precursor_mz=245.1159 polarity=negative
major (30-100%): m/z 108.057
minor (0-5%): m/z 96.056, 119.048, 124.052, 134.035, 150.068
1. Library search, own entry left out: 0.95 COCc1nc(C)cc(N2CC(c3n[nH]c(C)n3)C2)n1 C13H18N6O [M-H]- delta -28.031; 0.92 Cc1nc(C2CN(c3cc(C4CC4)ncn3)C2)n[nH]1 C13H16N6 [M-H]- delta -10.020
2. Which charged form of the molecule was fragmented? [M-H]-
3. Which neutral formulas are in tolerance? C11H14N6O (+1.1 ppm), C8H15FN6O2 (-3.6 ppm), C9H19N4O2P (-5.6 ppm), C10H19ClN4O (-6.3 ppm); 13 CHNOPSFCl formulas within 10 ppm
4. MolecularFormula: C11H14N6O
5. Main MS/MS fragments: 108.057 C5H6N3-
6. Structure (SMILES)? COc1ccnc(N2CC(c3n[nH]c(C)n3)C2)n1
7. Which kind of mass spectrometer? Bruker timsTOF Pro 2
8. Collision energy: 40 eV
9. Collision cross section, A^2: 164.0
